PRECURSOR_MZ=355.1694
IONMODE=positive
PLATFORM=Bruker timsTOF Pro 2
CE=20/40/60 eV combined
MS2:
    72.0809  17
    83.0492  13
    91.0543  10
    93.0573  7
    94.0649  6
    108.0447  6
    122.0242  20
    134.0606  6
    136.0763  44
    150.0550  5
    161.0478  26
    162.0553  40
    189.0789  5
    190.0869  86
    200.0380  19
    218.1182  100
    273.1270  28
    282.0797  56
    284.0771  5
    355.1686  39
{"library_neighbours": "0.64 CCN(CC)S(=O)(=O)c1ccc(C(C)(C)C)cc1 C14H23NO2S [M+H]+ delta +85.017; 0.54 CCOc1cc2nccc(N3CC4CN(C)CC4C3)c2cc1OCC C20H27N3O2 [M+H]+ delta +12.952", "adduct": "[M+H]+", "neutral_mass": "354.1613", "formula": "C17H26N2O4S", "smiles": "CCN(CC)S(=O)(=O)c1ccc(OCC)c(NC(=O)C2CCC2)c1"}
